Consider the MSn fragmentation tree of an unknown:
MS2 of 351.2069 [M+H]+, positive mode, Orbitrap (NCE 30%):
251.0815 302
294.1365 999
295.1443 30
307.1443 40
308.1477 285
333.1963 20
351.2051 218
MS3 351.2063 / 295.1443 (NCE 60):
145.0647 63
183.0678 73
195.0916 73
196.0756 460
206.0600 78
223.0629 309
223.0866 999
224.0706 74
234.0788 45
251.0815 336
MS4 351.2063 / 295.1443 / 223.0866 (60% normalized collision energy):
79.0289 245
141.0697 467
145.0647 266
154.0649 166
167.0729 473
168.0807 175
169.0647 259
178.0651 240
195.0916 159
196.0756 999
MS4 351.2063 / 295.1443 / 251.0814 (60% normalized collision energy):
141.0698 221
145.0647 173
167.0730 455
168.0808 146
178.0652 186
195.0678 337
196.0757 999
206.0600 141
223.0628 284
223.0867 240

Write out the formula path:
C22H27N2O2+, minus C4H8 gives C18H19N2O2+, minus C4H8O gives C14H11N2O+
C22H27N2O2+, minus C4H8 gives C18H19N2O2+, minus C3H8 gives C15H11N2O2+
- Candidate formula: C22H26N2O2
- Output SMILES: CCCCNc1ccc(NCCCC)c2c1C(=O)c1ccccc1C2=O
- What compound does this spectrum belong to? Solvent blue 35
